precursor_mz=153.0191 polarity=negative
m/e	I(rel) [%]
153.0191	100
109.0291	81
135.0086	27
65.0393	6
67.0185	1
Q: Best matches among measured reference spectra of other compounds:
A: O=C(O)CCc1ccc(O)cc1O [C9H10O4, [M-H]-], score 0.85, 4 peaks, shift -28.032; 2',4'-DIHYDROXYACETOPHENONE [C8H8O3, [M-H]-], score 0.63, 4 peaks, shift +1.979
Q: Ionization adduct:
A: [M-H]-
Q: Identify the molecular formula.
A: C7H6O4
Q: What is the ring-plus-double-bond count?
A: 5
Q: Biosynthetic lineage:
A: Shikimates and Phenylpropanoids > Phenolic acids (C6-C1) > Simple phenolic acids
Q: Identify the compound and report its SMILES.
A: O=C(O)c1c(O)cccc1O
Q: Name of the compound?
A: 2,6-DIHYDROXYBENZOIC ACID
Q: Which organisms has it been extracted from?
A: Olea europaea
Q: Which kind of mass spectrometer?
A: Orbitrap ID-X
Q: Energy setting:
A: NCE 20
